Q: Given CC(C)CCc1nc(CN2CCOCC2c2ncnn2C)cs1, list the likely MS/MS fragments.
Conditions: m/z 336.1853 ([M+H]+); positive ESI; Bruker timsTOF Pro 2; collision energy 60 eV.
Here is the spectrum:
70.996 : 58%
81.071 : 23%
98.097 : 17%
112.022 : 92% "C5H6NS+"
125.030 : 50% "C6H7NS+"
168.085 : 100% "C9H14NS+"
182.101 : 14% "C10H16NS+"
196.079 : 7% "C10H14NOS+"
Collision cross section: 178.5
